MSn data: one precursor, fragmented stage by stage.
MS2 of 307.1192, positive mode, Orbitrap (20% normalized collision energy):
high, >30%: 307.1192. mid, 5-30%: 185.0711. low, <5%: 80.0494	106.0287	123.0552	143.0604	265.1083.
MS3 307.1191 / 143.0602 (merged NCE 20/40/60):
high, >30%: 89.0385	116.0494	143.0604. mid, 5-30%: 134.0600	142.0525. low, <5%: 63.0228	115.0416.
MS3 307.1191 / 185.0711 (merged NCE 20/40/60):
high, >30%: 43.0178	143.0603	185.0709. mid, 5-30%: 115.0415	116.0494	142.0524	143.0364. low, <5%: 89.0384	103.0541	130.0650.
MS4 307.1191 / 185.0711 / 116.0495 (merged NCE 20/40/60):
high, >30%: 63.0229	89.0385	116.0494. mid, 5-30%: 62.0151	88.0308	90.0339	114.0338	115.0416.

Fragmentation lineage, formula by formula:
C17H15N4O2+, minus C8H8N2O2 gives C9H7N2+
C17H15N4O2+, minus C6H6N2O gives C11H9N2O+, minus C3H3NO gives C8H6N+
Question: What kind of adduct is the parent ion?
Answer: [M+H]+
Question: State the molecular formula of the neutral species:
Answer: C17H14N4O2
Question: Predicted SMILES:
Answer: CC(=O)c1ccc2[nH]cc(C=NNC(=O)c3ccncc3)c2c1
